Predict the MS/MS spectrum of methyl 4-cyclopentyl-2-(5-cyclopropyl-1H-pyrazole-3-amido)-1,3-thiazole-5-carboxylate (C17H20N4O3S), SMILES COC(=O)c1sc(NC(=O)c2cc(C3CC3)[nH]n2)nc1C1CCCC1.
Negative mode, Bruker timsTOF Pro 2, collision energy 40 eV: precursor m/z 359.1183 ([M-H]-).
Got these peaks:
w, 0-5%: m/z 273.0953
m, 5-30%: m/z 102.9856	129.9960	175.0628	249.0694	359.1204 [C17H19N4O3S-]
s, 30-100%: m/z 97.9714	107.0619 [C6H7N2-]	165.0499 [C8H9N2S-]	193.0438 [C9H9N2OS-]	225.0702 [C10H13N2O2S-]
CCS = 196.7
